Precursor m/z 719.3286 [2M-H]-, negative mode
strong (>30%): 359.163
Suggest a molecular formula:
C19H24N2O5
Instrument:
Bruker timsTOF Pro 2
Collision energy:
20 eV
CCS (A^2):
258.0
